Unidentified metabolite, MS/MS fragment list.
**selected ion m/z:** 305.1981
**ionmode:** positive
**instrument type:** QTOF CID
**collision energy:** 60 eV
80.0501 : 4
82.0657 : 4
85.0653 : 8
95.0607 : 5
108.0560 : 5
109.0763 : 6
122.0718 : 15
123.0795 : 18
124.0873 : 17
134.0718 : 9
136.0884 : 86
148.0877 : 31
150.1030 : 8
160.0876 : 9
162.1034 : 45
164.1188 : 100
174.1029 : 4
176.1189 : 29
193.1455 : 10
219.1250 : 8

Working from [M+H]+: M = 305.1981 - 1.0073 = 304.1908 Da.
Exam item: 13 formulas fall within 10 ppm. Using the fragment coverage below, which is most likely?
C13H25FN4O3 -0.8 ppm, 90%
C14H29N2O3P -2.5 ppm, 100%
C16H24N4O2 +3.0 ppm, 100%
C15H29ClN2O2 -3.1 ppm, 92%
C9H21FN10O +8.0 ppm, 98%
Equal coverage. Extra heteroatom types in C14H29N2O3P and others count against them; C16H24N4O2 stands (+3.0 ppm, RDBE 7).
The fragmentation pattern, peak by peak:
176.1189 C10H14N3+, loss of C6H11NO2
164.1188 C9H14N3+, loss of C7H11NO2
162.1034 C9H12N3+, loss of C7H13NO2
148.0877 C8H10N3+, loss of C8H15NO2
136.0884 C7H10N3+, loss of C9H15NO2
124.0873 C6H10N3+, loss of C10H15NO2
123.0795 C8H11O+, loss of C8H14N4O
The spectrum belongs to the C16H24N4O2 compound COC(C(=O)N1CCCC(c2nnc3n2CCC3)C1)C1CC1.
